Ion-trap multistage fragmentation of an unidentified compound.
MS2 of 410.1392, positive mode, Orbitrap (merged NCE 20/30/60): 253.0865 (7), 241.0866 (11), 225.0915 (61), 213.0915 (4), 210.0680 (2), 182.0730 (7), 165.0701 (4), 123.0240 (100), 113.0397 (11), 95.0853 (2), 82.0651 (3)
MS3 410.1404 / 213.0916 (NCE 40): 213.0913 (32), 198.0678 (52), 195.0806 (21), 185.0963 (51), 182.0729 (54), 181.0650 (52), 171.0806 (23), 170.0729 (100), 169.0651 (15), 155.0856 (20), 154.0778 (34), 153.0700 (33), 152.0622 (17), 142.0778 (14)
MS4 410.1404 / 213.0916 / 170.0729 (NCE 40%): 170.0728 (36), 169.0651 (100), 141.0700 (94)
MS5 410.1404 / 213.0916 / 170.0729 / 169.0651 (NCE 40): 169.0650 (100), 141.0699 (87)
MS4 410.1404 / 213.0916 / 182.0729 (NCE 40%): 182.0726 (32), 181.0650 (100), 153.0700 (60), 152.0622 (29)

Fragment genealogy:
C23H21FNO5+, minus C9H8FNO3 gives C14H13O2+, minus C2H3O gives C12H10O+, minus H gives C12H9O+
C23H21FNO5+, minus C9H8FNO3 gives C14H13O2+, minus CH3O gives C13H10O+
ADDUCT	[M+H]+
FORMULA	C23H20FNO5
CLASS	Naphthalenes
SMILES	c1c(OC)ccc2cc(OCC3(C(=O)O)CN(C(=O)c4ccc(F)cc4)C3)ccc12
